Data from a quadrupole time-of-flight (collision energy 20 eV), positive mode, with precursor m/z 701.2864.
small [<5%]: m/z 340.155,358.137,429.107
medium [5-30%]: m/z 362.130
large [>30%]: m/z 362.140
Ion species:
[2M+Na]+
Top-ranked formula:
C17H22FNO5
